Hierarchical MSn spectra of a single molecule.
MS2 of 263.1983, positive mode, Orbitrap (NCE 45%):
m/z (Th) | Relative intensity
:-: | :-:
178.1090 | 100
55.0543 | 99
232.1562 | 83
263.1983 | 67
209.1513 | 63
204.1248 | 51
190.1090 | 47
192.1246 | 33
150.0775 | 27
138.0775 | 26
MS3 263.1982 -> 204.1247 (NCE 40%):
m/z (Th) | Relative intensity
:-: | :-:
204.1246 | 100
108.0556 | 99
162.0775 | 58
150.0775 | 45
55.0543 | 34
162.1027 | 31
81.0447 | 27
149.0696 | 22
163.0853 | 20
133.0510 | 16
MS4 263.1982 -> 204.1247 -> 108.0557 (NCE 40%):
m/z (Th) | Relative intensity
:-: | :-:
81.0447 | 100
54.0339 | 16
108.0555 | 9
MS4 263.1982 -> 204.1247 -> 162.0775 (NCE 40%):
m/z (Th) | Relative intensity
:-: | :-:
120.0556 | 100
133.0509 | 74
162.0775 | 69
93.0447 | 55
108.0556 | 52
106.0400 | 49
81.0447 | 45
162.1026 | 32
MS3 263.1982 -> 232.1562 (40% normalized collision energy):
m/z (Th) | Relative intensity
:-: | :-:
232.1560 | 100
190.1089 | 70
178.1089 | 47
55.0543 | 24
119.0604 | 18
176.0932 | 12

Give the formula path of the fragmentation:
C13H23N6+ -(C3H9N)-> C10H14N5+ -(C5H8N2)-> C5H6N3+
C13H23N6+ -(C3H9N)-> C10H14N5+ -(C3H6)-> C7H8N5+
C13H23N6+ -(CH5N)-> C12H18N5+
Q: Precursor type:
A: [M+H]+
Q: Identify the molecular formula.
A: C13H22N6
Q: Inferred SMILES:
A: c1(N)nc(NCC2CC2)cc(N2CCC(NC)C2)n1
Q: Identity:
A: Adriforant
